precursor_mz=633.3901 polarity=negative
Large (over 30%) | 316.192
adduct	[2M-H]-
formula	C19H27NO3
instrument	Bruker timsTOF Pro 2
collision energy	20 eV
ccs	255.0
